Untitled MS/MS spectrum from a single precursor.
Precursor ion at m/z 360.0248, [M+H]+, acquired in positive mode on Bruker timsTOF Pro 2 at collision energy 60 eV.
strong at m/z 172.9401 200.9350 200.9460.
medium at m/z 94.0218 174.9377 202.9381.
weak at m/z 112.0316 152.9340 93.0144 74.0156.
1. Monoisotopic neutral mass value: 359.0168
2. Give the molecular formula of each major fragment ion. 200.9350 C7H3BrFO+; 172.9401 C6H3BrF+; 152.9340 C6H2Br+; 94.0218 C6H3F+
3. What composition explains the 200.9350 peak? C7H3BrFO+
4. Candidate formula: C14H15BrFNO4
5. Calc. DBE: 7
6. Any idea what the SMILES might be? O=C(O)CN(C(=O)c1cc(F)ccc1Br)C1CCOCC1
